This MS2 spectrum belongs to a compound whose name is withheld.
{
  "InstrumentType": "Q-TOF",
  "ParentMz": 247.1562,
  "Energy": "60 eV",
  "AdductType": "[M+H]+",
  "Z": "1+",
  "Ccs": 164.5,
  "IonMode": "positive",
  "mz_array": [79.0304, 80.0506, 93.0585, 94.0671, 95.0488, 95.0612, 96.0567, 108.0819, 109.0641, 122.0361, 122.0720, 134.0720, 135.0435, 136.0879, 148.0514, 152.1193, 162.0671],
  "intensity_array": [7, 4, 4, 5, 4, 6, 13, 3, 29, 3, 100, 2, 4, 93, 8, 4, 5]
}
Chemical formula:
C13H18N4O
Elucidated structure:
C(C#CC)NC(=O)Nc1ccc(C(C)(C)C)nn1
